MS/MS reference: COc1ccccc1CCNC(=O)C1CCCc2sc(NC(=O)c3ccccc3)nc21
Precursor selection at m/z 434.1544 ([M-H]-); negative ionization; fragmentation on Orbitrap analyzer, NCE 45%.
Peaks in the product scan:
```
257.0755=100
57.9751=30
137.0062=15
229.0439=5
136.0764=4
145.0404=4
434.1562=3
```
